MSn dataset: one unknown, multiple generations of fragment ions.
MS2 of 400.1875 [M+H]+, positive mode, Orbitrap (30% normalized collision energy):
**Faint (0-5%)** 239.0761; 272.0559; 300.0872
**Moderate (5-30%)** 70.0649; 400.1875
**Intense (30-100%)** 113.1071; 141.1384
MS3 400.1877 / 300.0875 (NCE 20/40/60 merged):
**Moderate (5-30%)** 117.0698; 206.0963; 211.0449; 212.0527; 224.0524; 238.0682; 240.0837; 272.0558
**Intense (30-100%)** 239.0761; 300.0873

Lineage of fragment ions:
C22H30N3S2+, minus C5H12N2 gives C17H18NS2+
formula: C22H29N3S2
class: Phenothiazines
smiles: CCSc1ccc2c(c1)N(CCCN1CCN(C)CC1)c1ccccc1S2
name: thiethylperazine
